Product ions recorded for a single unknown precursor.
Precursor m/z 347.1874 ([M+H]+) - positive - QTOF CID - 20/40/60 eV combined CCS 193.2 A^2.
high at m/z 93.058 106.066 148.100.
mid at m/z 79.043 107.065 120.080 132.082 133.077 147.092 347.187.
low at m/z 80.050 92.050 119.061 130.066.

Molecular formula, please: C21H22N4O
Which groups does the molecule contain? lactam, tertiary amine, nitrile, benzene ring, pyridine
Enter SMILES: N#Cc1ccc(N2CCCC(N(Cc3ccncc3)C3CC3)C2=O)cc1
